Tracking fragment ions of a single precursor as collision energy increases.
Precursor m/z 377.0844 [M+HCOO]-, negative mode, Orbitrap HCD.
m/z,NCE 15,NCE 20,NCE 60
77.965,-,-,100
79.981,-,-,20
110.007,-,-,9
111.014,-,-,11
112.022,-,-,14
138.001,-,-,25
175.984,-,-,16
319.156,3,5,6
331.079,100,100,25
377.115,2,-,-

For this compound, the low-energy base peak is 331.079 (C13H19N2O4S2-) and the high-energy base peak is 77.965 (NO2S-).
formula: C13H20N2O4S2
smiles: C1OCCCC1CN(C)C(=O)c1sc(S(N)(=O)=O)cc1C
